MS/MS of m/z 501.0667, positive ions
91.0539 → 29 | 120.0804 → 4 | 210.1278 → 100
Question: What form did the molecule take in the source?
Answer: [M+H]+
Question: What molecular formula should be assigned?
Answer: C23H21IN2O3
Question: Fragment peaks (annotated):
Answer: 210.1278 C15H16N+; 120.0804 C8H10N+; 91.0539 C7H7+
Question: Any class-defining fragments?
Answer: 120.0804 = phenylalanine immonium, 91.0539 = benzyl/tropylium
Question: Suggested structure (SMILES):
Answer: O=C(O)c1cc(I)ccc1NC(=O)C(Cc1ccccc1)NCc1ccccc1
Question: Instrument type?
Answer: Orbitrap ID-X
Question: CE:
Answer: 30% (normalized)
